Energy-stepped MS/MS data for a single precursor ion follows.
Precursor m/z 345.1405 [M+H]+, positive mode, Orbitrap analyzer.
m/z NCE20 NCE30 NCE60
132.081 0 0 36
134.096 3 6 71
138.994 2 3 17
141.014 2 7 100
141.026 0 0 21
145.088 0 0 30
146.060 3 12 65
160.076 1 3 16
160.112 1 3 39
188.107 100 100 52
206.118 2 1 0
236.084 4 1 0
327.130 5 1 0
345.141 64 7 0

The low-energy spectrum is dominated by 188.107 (C12H14NO+), the high-energy spectrum by 141.014 (C7H3F2O+).
FRAGMENTS	188.107 C12H14NO+; 160.112 C11H14N+; 160.076 C10H10NO+; 146.060 C9H8NO+; 145.088 C10H11N+; 141.014 C7H3F2O+; 134.096 C9H12N+; 132.081 C9H10N+
FORMULA	C19H18F2N2O2
SMILES	Cc1ccc(N2CCC(NC(=O)c3cc(F)cc(F)c3)C2=O)cc1C
